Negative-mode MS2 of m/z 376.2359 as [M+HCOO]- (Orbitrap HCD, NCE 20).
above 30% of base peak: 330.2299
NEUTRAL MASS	331.2372
FORMULA	C18H29N5O
PRECURSOR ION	C19H30N5O3-
GROUPS	tertiary amine; urea; piperidine; pyrrolidine; pyrimidine
SMILES	CC(C)(C)c1ncc(NC(=O)N2CCCC(N3CCCC3)C2)cn1
